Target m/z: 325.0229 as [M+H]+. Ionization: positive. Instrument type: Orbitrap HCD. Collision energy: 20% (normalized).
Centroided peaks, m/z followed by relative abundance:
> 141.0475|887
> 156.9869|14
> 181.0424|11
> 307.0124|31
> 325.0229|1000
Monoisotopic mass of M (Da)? 324.0158. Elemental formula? C14H13ClN2OS2. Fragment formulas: 307.0124 C14H12ClN2S2+, 141.0475 C6H9N2S+. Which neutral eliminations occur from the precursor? H2O (water) to 307.0124. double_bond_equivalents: 9. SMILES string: O=C(CSc1ccc(Cl)cc1)Nc1nc2c(s1)CCC2.
